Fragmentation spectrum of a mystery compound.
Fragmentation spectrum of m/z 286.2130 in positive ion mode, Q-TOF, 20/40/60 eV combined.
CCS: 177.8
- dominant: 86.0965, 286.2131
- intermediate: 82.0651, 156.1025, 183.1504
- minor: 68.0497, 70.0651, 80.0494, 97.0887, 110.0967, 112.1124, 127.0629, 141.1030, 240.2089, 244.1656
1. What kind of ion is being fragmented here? [M+H]+
2. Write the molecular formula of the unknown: C14H27N3O3
3. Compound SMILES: CCN(CC(=O)O)C1CC(NC(=O)CN(C)C(C)C)C1
